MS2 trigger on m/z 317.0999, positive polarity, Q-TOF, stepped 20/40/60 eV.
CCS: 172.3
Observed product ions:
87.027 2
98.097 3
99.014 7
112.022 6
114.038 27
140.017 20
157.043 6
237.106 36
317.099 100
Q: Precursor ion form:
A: [M+H]+
Q: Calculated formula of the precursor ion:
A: C13H21N2O3S2+
Q: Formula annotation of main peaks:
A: 237.106 C12H17N2OS+; 157.043 C6H9N2OS+; 140.017 C6H6NOS+; 114.038 C5H8NS+; 99.014 C4H5NS+
Q: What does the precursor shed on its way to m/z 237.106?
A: CH4O2S
Q: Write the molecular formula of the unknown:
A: C13H20N2O3S2
Q: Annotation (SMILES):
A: CCc1ncsc1C(=O)NC1CCC(S(C)(=O)=O)CC1
